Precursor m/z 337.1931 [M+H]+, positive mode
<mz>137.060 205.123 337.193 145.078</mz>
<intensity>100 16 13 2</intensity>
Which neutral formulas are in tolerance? C18H25FN2O3 (+2.7 ppm), C11H28N8S2 (-6.0 ppm), C18H28ClF3 (+7.9 ppm), C13H28N4O4S (+8.0 ppm), C13H23F3N6O (-8.1 ppm); 33 CHNOPSFCl formulas within 10 ppm. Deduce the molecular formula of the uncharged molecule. C18H25FN2O3. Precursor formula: C18H26FN2O3+. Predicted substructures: amide; methoxy; secondary amine; benzene ring; pyrrolidine. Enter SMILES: COc1cc(CNC(=O)C2(F)CCNC2)ccc1OC1CCCC1. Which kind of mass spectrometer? Bruker timsTOF Pro 2. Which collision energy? 20 eV. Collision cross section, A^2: 196.2.
